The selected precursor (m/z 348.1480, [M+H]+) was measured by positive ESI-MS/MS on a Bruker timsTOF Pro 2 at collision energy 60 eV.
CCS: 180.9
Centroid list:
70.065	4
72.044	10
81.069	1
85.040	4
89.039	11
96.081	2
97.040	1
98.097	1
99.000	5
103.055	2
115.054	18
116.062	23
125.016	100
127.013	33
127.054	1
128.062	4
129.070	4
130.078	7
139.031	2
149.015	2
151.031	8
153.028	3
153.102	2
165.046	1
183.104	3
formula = C18H22ClN3O2
smiles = Cc1noc(C)c1NC(=O)N1CCCCCC1c1ccc(Cl)cc1
